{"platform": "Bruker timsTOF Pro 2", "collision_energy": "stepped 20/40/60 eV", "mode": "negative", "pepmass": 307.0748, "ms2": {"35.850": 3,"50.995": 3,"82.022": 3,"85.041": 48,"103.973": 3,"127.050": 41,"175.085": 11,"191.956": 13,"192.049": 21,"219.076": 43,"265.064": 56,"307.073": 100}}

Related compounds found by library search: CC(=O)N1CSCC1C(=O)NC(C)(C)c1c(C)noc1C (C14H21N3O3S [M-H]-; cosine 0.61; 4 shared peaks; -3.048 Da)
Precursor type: [M-H]-
Formula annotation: C14H16N2O4S
Please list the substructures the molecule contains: carboxylic acid, amide, thioether, benzene ring
Annotated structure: CC(=O)N1CSCC1C(=O)NCc1ccc(C(=O)O)cc1
